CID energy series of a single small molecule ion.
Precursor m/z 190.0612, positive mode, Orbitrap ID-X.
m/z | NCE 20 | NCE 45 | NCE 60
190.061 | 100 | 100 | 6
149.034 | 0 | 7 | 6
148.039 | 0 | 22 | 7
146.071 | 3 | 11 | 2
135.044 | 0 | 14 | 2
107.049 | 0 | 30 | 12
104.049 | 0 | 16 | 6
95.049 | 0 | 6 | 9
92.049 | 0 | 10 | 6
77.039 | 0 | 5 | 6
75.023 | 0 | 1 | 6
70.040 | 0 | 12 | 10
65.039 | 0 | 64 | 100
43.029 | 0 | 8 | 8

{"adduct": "[M+H]+", "formula": "C9H7N3O2", "smiles": "O=C(O)c1ccc(-n2cnnc2)cc1", "name": "4-(4H-1,2,4-triazol-4-yl)benzoic acid"}
